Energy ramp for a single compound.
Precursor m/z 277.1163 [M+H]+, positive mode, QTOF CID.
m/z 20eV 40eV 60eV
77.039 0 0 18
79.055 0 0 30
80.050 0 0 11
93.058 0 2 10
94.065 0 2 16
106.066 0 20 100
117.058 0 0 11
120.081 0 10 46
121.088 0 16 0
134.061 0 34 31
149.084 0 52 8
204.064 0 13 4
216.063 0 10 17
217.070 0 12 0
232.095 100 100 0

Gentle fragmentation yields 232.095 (C11H13F3NO+) as the main ion, while stronger fragmentation makes 106.066 (C7H8N+) the main ion.
- Write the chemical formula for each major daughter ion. 232.095 C11H13F3NO+; 217.070 C10H10F3NO+; 216.063 C10H9F3NO+; 204.064 C9H9F3NO+; 134.061 C8H8NO+; 121.088 C8H11N+; 120.081 C8H10N+; 106.066 C7H8N+
- What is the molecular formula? C12H15F3N2O2
- Proposed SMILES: CCC(Nc1cccc(OCC(F)(F)F)c1)C(N)=O
